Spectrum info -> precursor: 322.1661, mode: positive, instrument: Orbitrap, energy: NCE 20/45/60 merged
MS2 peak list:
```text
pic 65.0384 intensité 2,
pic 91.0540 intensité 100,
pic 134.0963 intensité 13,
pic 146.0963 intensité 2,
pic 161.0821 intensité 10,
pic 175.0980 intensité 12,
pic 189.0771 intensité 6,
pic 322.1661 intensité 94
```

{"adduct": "[M+H]+", "neutral_mass": "321.1590", "formula": "C18H19N5O", "fragments": "189.0771 C9H9N4O+; 175.0980 C9H11N4+; 161.0821 C8H9N4+; 134.0963 C9H12N+; 91.0540 C7H7+", "diagnostic_ions": "91.0540 = benzyl/tropylium", "smiles": "n1cccc2nc(N3CCN(Cc4ccccc4)C(=O)C3)n(C)c12"}
